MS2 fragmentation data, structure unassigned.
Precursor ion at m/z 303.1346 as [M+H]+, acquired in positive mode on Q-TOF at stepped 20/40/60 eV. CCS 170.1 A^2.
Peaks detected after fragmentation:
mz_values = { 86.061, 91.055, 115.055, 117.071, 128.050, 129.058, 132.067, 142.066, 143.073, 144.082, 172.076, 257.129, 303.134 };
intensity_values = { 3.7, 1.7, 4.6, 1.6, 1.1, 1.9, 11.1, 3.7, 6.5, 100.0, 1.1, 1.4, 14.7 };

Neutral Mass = 302.1267
Precursor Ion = C16H19N2O4+
Fragments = 144.082 C10H10N+, 143.073 C10H9N+, 132.067 C5H10NO3+, 115.055 C9H7+, 86.061 C4H8NO+
Formula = C16H18N2O4
Rdbe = 9
Groups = carboxylic acid, amide, benzene ring, indole, morpholine
Smiles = Cc1cccc2c(CC(=O)N3CCOC(C(=O)O)C3)c[nH]c12
